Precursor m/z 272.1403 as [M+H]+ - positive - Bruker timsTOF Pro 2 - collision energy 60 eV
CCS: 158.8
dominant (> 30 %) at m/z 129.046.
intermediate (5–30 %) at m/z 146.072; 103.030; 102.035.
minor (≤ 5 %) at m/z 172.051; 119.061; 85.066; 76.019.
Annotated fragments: 172.051 C9H6N3O+; 146.072 C8H8N3+; 129.046 C8H5N2+
Ion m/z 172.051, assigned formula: C9H6N3O+
Which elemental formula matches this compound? C15H17N3O2
Compute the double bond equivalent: 9
Which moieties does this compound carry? amide, methoxy, pyridine
Enter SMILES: COC1(CC(=O)Nc2nccc3ncccc23)CCC1
